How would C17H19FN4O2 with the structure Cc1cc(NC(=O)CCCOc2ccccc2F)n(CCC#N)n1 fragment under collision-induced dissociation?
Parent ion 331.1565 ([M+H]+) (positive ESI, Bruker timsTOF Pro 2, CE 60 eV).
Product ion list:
77.039 86 C6H5+
81.045 192 C4H5N2+
91.054 184 C7H7+
95.029 78 C6H4F+
96.055 50 C4H6N3+
97.045 63 C6H6F+
97.063 131
98.071 999 C4H8N3+
104.062 37
110.072 324 C5H8N3+
115.055 46 C9H7+
119.086 233 C9H11+
124.051 86 C5H6N3O+
125.040 109 C7H6FO+
134.072 65 C7H8N3+
151.099 44
Ion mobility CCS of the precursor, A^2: 176.8
